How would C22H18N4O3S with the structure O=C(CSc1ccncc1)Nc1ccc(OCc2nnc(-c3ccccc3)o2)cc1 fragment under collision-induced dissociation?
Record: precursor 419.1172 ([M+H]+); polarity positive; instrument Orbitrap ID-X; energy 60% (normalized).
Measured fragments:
Strong, > 30 %:
160.0628, 149.0230, 112.0212, 111.0133, 109.0518, 105.0331, 103.0538
Medium, 5–30 %:
125.0290, 124.0212, 95.0487, 71.0851, 57.0696
